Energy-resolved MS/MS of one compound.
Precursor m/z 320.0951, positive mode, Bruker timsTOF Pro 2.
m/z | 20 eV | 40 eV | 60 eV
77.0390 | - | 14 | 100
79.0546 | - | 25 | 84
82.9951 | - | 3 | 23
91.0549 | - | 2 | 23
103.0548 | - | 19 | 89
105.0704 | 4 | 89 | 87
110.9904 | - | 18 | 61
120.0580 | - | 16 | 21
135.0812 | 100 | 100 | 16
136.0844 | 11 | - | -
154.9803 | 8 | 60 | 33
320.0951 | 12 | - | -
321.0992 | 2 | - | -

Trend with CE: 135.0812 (C9H11O+) dominant early, 77.0390 (C6H5+) dominant late.
adduct: [M+H]+
fragments: 154.9803 C6H3O3S+; 135.0812 C9H11O+; 120.0580 C8H8O+; 110.9904 C5H3OS+; 105.0704 C8H9+; 103.0548 C8H7+; 91.0549 C7H7+; 82.9951 C4H3S+
formula: C16H17NO4S
smiles: COc1ccccc1CCN(C)C(=O)c1ccc(C(=O)O)s1
